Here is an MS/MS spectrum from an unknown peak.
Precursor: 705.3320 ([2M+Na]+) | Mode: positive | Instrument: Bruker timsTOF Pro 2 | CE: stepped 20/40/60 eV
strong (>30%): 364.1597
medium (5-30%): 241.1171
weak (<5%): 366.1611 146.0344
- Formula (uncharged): C15H19N9O
- Any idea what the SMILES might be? Cc1nc2cncc(N3CCN(C(=O)Nc4ccn(C)n4)CC3)n2n1
- Proper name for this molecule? N-(1-methyl-1H-pyrazol-3-yl)-4-{2-methyl-[1,2,4]triazolo[1,5-a]pyrazin-5-yl}piperazine-1-carboxamide
